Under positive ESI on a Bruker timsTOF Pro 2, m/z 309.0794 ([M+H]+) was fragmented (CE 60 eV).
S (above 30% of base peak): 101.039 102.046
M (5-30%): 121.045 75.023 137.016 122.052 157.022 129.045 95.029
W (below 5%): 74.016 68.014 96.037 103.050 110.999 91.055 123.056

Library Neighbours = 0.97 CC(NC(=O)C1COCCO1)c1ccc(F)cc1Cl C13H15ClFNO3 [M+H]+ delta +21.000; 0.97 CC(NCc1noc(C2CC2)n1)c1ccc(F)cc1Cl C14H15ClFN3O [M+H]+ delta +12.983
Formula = C15H14ClFN2O2
Fragments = 121.045 C8H6F+; 101.039 C8H5+; 75.023 C6H3+
Smiles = CC(NC(=O)c1conc1C1CC1)c1ccc(F)cc1Cl
